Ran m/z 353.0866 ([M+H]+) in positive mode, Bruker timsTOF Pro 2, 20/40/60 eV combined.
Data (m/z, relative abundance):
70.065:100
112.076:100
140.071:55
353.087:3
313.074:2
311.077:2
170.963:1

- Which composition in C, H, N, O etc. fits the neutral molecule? C16H21BrN2O2
- Can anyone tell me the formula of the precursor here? C16H22BrN2O2+
- Candidate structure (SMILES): c1(CC(C)NC(=O)C2CCCN2C(C)=O)ccc(Br)cc1
